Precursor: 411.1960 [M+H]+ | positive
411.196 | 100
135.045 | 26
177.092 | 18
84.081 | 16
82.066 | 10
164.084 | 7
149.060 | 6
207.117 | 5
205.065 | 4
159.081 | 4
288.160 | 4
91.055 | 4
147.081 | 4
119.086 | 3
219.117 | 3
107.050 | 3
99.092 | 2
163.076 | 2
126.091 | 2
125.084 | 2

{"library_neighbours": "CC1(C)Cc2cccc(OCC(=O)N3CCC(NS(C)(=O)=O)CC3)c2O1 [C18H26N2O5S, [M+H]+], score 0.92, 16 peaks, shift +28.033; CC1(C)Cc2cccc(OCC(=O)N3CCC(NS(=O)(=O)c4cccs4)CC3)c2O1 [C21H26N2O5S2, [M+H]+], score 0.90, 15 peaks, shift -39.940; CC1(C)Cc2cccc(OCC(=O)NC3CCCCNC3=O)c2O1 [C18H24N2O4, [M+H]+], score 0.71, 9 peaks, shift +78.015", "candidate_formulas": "C20H30N2O5S (+2.9 ppm), C23H26F4O2 (+4.5 ppm), C12H29F3N6O4S (-8.7 ppm); 118 CHNOPSFCl formulas within 10 ppm", "formula": "C20H30N2O5S", "diagnostic_ions": "91.055 = benzyl/tropylium, 84.081 = tetrahydropyridinium (piperidine type)", "smiles": "CCCS(=O)(=O)NC1CCN(C(=O)COc2cccc3c2OC(C)(C)C3)CC1", "name": "N-(1-{2-[(2,2-dimethyl-2,3-dihydro-1-benzofuran-7-yl)oxy]acetyl}piperidin-4-yl)propane-1-sulfonamide", "instrument": "Bruker timsTOF Pro 2", "collision_energy": "stepped 20/40/60 eV", "ccs": "200.0"}
